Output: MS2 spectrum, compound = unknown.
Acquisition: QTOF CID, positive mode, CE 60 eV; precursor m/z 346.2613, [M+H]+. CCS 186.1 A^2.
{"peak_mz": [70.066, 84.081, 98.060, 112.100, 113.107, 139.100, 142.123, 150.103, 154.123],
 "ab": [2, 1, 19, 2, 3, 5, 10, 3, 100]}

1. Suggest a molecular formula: C19H31N5O
2. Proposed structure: CC(C)(C)C(=O)N1CCCN(Cc2nnc(C3CC3)n2C2CC2)CC1
